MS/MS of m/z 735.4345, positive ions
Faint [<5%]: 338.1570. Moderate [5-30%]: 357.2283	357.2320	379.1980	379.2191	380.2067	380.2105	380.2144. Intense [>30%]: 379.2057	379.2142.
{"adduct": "[2M+Na]+", "formula": "C20H28N4O2", "rdbe": "9", "instrument": "Bruker timsTOF Pro 2", "collision_energy": "20 eV", "ccs": "271.0"}
